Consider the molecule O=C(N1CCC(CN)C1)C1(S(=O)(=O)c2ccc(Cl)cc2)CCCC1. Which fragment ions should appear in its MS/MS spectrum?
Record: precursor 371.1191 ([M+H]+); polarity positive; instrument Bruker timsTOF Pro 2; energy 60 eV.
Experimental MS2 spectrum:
- > 30 %: 82.065 / 83.073 / 95.050 / 130.972 / 158.967
- 5–30 %: 68.050 / 70.065 / 86.999 / 96.057 / 96.081 / 101.107 / 110.999 / 138.128 / 166.124 / 195.149
- ≤ 5 %: 138.997
